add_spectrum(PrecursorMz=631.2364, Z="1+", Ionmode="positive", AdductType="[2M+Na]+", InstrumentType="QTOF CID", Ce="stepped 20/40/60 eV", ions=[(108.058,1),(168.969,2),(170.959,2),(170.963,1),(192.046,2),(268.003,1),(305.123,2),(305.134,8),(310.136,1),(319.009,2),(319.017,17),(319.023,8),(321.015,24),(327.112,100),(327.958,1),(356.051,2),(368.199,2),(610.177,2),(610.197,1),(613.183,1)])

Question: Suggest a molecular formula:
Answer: C16H17FN2O3
Question: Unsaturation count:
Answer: 9
Question: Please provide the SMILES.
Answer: COC(=O)C1CC1C(=O)NCCc1c[nH]c2ccc(F)cc12
